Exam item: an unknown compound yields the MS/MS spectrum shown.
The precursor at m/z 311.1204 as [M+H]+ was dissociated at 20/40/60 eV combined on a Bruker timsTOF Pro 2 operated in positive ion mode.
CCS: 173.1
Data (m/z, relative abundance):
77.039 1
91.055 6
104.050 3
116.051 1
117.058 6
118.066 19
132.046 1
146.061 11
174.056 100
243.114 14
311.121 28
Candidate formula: C15H16F2N2O3. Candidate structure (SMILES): O=C1CCc2cc(C(=O)N3CCC(OC(F)F)C3)ccc2N1.
